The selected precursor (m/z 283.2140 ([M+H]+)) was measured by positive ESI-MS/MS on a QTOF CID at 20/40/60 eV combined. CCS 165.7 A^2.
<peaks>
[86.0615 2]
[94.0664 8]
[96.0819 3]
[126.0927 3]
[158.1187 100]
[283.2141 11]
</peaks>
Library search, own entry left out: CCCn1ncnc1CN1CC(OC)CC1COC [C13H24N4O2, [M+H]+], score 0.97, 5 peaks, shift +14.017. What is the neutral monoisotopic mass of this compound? 282.2056. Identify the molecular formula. C14H26N4O2. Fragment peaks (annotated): 158.1187 C8H16NO2+, 94.0664 C6H8N+. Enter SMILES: c1(C)nnc(CN2CC(OC)CC2COC)n1CCC.
